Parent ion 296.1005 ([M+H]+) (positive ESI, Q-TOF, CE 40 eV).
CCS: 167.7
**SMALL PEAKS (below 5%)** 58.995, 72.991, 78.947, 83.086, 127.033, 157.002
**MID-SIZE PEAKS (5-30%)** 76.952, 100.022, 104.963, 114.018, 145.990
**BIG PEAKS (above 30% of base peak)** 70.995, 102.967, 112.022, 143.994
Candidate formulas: C12H17N5S2 (+2.3 ppm), C9H10FN9O2 (-3.1 ppm), C10H14N7O2P (-4.9 ppm), C6H13F4N5O4 (+9.7 ppm); 38 CHNOPSFCl formulas within 10 ppm. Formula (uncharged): C12H17N5S2. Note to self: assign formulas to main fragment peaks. 143.994 C5H6NS2+, 112.022 C5H6NS+, 100.022 C4H6NS+. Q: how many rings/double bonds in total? 7. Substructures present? thioether; thiazole. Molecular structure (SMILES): Cc1nc(CSc2nnnn2C2CCCCC2)cs1.
